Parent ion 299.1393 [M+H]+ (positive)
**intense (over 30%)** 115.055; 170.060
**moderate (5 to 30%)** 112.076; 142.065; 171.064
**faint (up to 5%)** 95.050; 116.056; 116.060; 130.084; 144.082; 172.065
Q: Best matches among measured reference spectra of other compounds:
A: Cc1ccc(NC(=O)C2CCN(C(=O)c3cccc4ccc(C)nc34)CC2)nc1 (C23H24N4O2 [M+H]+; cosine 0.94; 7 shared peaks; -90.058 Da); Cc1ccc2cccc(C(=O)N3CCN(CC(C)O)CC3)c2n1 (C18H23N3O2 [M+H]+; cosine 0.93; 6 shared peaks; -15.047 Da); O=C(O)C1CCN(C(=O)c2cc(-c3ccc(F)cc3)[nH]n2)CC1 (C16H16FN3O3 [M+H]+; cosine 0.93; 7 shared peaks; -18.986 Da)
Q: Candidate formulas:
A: C17H18N2O3 (+0.9 ppm), C15H15FN6 (-7.4 ppm), C12H24F2N2S2 (-9.6 ppm); 34 CHNOPSFCl formulas within 10 ppm
Q: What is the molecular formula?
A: C17H18N2O3
Q: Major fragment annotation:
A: 170.060 C11H8NO+; 142.065 C10H8N+; 112.076 C6H10NO+; 95.050 C6H7O+
Q: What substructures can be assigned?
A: carboxylic acid, amide, benzene ring
Q: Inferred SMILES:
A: O=C(NC1CCCC1C(=O)O)c1ccc(-c2ccccc2)[nH]1
Q: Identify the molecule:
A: rac-(1R,2S)-2-(5-phenyl-1H-pyrrole-2-amido)cyclopentane-1-carboxylic acid
Q: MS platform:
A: Bruker timsTOF Pro 2
Q: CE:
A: 40 eV
Q: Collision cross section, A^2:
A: 173.4
